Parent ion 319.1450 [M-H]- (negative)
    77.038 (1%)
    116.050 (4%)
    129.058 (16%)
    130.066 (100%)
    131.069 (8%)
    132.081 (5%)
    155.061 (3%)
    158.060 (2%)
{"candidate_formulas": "C12H21F5N2O2 (-0.1 ppm), C20H20N2O2 (-0.6 ppm), C14H25ClN2O4 (+6.2 ppm), C12H21FN4O5 (+8.4 ppm); 35 CHNOPSFCl formulas within 10 ppm", "formula": "C20H20N2O2", "fragments": "132.081 C9H10N-; 130.066 C9H8N-; 129.058 C9H7N-", "smiles": "Cc1[nH]c2ccccc2c1C(=O)N1CCOC(c2ccccc2)C1", "instrument": "Bruker timsTOF Pro 2", "collision_energy": "60 eV", "ccs": "189.1"}
